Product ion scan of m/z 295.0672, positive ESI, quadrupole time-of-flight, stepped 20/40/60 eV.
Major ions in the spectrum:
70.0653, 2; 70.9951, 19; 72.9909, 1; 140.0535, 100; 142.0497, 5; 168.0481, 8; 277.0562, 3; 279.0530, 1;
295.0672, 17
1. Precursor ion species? [M+H]+
2. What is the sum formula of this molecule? C14H15ClN2OS
3. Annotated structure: CC(C)c1nc(CC(=O)Nc2cccc(Cl)c2)cs1
